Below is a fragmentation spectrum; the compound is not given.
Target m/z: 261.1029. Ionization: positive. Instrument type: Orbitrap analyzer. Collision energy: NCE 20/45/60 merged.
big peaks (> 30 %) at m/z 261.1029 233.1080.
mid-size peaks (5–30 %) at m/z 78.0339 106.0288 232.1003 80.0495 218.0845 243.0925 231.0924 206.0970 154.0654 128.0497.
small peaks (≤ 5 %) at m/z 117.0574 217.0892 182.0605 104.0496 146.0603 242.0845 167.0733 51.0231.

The [M+H]+ assignment implies a neutral mass of 261.1029 - 1.0073 = 260.0956 Da.
Formula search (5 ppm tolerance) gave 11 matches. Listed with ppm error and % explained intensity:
C17H12N2O +2.5 ppm, 100%
C9H13F5N2O +3.2 ppm, 52%
C7H10F2N8O +4.1 ppm, 100%
Fragment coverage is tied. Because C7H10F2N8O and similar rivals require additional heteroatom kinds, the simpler C17H12N2O is chosen (+2.5 ppm; RDBE 13).
Diagnostic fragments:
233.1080 C16H13N2+, loss of carbon monoxide (CO)
232.1003 C16H12N2+, loss of CHO
106.0288 C6H4NO+, loss of C11H9N
80.0495 C5H6N+, loss of C12H7NO
78.0339 C5H4N+, loss of C12H9NO
Substructure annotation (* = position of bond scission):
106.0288 *C(=O)c1ccncc1
80.0495 *c1ccncc1
78.0339 *c1ccncc1
Result: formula C17H12N2O, SMILES O=C(C=Cc1ccc2ccccc2n1)c1ccncc1
Which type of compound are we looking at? Organoheterocyclic compounds / Quinolines and derivatives
